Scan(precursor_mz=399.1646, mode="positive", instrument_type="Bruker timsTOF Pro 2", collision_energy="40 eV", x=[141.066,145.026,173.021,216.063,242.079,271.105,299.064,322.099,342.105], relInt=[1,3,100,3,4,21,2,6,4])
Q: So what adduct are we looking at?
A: [M+H]+
Q: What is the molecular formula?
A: C18H21F3N4O3
Q: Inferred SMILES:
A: O=C(CN1CCN(C(=O)c2ccccc2C(F)(F)F)CC1)NC(=O)NC1CC1
